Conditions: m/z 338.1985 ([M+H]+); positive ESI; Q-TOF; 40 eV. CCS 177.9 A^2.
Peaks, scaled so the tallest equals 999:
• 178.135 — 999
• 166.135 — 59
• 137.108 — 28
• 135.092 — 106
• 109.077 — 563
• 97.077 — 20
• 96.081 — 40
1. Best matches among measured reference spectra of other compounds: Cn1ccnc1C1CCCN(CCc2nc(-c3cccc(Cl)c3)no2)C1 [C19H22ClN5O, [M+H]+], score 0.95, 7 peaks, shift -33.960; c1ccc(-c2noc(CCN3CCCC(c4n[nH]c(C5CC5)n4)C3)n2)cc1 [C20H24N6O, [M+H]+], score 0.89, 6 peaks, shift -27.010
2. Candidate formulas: C18H28ClN3O (-2.6 ppm), C19H23N5O (+2.9 ppm), C15H29ClFN3O2 (-6.0 ppm); 22 CHNOPSFCl formulas within 10 ppm
3. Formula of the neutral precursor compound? C19H23N5O
4. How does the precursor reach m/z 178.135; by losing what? C9H8N2O
5. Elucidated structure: Cn1ccnc1C1CCCN(CCc2nc(-c3ccccc3)no2)C1
